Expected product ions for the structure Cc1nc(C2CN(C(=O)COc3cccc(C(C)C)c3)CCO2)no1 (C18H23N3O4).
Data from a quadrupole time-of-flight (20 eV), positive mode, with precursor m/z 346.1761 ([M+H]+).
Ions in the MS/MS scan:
[86.061,8] [C4H8NO+], [98.061,9] [C5H8NO+], [107.050,3] [C7H7O+], [111.056,4] [C5H7N2O+], [113.072,4] [C5H9N2O+], [128.083,7] [C5H10N3O+]
[140.083,32] [C6H10N3O+], [149.097,22] [C10H13O+], [168.078,4] [C7H10N3O2+], [170.093,19] [C7H12N3O2+], [182.093,72] [C8H12N3O2+], [210.089,5] [C9H12N3O3+]
[234.149,7] [C14H20NO2+], [259.145,11], [262.144,20] [C15H20NO3+], [276.171,13] [C15H22N3O2+], [304.129,2] [C15H18N3O4+], [304.166,42] [C16H22N3O3+]
[318.181,15] [C17H24N3O3+], [346.177,100] [C18H24N3O4+]
Ion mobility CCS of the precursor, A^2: 186.2
